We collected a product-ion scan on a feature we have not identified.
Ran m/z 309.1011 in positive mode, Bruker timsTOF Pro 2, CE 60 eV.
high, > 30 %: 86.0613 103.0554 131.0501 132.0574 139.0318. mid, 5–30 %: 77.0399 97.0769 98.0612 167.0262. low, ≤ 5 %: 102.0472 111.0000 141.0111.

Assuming [M+H]+, subtracting the adduct gives 309.1011 - 1.0073 = 308.0938 Da for the neutral.
Taking C15H17ClN2O3 from the 58 candidates at 10 ppm (+3.4 ppm error, RDBE 8).
MS2 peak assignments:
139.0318 C8H8Cl+, loss of C7H10N2O3
131.0501 C9H7O+, loss of C6H11ClN2O2
103.0554 C8H7+, loss of C7H11ClN2O3
98.0612 C5H8NO+, loss of C10H10ClNO2
97.0769 C5H9N2+, loss of C10H9ClO3
86.0613 C4H8NO+, loss of C11H10ClNO2
77.0399 C6H5+, loss of C9H13ClN2O3; phenyl
Proposed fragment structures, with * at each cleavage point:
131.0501 *c1ccc2c(c1)CC(*)CO2
98.0612 *CCNC(=O)CC*
Correct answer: O=C1CCN(C(=O)C2COc3ccc(Cl)cc3C2)CCN1 with formula C15H17ClN2O3
